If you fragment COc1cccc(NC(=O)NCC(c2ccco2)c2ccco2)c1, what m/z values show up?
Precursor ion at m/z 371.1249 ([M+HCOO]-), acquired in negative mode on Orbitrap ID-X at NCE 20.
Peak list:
44.998(100)
41.998(18) "CNO-"
165.066(10)
122.060(3)
